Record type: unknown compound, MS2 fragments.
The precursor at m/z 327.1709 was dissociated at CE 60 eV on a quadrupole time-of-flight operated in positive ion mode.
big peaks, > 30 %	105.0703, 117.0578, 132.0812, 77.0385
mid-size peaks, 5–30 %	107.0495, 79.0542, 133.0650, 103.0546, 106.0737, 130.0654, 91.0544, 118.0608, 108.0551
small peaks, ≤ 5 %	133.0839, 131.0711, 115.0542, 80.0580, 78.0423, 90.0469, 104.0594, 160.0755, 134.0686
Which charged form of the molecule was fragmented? [M+H]+
Top-ranked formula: C19H22N2O3
Propose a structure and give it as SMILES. O=C(NCc1ccccc1OCCO)C1CCCc2cccnc21
